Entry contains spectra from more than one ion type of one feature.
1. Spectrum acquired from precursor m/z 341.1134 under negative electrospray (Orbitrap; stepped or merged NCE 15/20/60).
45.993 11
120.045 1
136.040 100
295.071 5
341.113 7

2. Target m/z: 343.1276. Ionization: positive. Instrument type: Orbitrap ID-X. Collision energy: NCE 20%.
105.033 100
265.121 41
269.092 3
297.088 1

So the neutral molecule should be 342.1207 from 341.1134 as [M-H]-, 342.1203 from 343.1276 as [M+H]+.
Q: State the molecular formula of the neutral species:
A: C18H18N2O5
Q: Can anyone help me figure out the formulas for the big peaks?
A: from the [M-H]- precursor, 295.071 C16H11N2O4-, 136.040 C7H6NO2-, 45.993 NO2-
Q: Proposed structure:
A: CCOC(=O)C(Cc1ccc([N+](=O)[O-])cc1)NC(=O)c1ccccc1
